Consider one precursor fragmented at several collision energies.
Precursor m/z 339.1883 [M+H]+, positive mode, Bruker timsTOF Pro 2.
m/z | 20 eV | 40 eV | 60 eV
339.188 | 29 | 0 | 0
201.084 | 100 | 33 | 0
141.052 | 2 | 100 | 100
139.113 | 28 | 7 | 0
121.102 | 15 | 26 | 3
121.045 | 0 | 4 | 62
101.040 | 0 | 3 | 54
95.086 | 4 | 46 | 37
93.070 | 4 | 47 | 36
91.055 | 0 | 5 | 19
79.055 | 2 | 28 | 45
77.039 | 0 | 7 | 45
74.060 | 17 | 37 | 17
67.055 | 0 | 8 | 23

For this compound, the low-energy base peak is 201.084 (C9H11F2N2O+) and the high-energy base peak is 141.052 (C8H7F2+).
Predicted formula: C18H24F2N2O2
Annotation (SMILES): O=C(NCCc1ccc(F)cc1F)NC1CCOC2(CCCC2)C1
